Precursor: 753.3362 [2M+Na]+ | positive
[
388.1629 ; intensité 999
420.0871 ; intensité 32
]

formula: C21H23N3O3
instrument: Bruker timsTOF Pro 2
collision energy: 20 eV
ccs: 268.7
